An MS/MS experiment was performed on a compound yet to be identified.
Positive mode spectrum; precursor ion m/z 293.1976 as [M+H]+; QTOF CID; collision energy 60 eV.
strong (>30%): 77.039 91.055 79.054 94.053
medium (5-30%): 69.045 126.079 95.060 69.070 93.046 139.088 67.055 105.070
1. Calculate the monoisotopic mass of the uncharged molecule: 292.1899
2. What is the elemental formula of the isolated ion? C15H25N4O2+
3. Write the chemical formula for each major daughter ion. 105.070 C8H9+, 94.053 C5H6N2+, 93.046 C5H5N2+, 91.055 C7H7+, 79.054 C6H7+, 77.039 C6H5+, 69.070 C5H9+, 67.055 C5H7+
4. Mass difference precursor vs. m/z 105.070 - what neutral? C7H16N4O2
5. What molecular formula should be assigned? C15H24N4O2
6. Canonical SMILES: CC1(C)CC2(CO1)CC(NC1COCC1n1ccnn1)C2
